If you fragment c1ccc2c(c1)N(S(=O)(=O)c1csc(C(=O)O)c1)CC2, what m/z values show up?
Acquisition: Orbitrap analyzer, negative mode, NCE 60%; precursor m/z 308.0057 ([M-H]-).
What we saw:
#m/z | rel_int
56.980 | 17.2
63.962 | 87.7
64.970 | 2.7
68.980 | 2.0
71.968 | 3.0
80.980 | 49.5
81.988 | 34.3
82.996 | 100.0
84.975 | 3.2
97.983 | 8.7
116.051 | 9.4
118.066 | 15.8
145.950 | 15.3
146.958 | 21.1
